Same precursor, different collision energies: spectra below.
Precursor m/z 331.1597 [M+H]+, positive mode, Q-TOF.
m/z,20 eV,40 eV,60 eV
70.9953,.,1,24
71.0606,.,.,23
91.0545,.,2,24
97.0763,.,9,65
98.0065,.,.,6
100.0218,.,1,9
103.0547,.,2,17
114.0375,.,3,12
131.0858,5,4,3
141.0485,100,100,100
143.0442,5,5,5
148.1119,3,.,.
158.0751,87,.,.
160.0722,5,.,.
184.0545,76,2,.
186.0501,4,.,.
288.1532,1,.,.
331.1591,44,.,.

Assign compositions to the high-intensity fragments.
184.0545 C7H10N3OS+, 158.0751 C6H12N3S+, 141.0485 C6H9N2S+, 103.0547 C8H7+, 97.0763 C5H9N2+, 91.0545 C7H7+, 71.0606 C3H7N2+
Chemical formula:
C17H22N4OS
Inferred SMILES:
CN(C)c1nc(CNC(=O)NCC2(c3ccccc3)CC2)cs1
